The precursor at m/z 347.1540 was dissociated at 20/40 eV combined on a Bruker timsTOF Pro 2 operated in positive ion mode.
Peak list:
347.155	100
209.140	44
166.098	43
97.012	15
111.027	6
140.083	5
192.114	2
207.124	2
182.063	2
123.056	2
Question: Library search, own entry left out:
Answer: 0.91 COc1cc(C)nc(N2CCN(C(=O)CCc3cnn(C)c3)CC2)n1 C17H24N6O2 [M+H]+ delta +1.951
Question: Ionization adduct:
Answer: [M+H]+
Question: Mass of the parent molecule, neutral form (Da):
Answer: 346.1463
Question: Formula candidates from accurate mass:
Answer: C17H22N4O2S (+1.1 ppm), C15H29Cl2FO3 (-3.0 ppm), C11H24F2N4O4S (-5.5 ppm), C14H26N4O2S2 (-8.7 ppm); 68 CHNOPSFCl formulas within 10 ppm
Question: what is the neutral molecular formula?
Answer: C17H22N4O2S
Question: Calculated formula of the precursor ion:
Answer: C17H23N4O2S+
Question: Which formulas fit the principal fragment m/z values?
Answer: 209.140 C10H17N4O+, 166.098 C8H12N3O+, 97.012 C5H5S+
Question: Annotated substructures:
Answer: amide, methoxy, piperazine, thiophene, pyrimidine
Question: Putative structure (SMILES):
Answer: COc1cc(C)nc(N2CCN(C(=O)CCc3ccsc3)CC2)n1
